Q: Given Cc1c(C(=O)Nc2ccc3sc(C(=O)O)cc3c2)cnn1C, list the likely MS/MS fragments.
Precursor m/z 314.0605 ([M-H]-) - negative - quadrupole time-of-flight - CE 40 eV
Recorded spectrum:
81.0457;90 = C4H5N2-
147.0146;1000 = C8H5NS-
148.0223;890 = C8H6NS-
174.0026;115 = C9H4NOS-
174.0387;170
270.0661;196
CCS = 275.4
